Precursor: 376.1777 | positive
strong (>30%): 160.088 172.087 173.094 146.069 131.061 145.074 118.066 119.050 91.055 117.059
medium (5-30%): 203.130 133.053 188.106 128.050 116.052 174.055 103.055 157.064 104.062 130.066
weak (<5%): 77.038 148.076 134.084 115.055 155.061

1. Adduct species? [M+H]+
2. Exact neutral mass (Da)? 375.1695
3. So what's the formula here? C21H21N5O2
4. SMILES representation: COc1ccc2cc(C(=O)N(C)C(C)c3ccc(-n4cncn4)cc3)[nH]c2c1
5. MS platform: Bruker timsTOF Pro 2
6. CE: 60 eV
7. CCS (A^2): 205.2
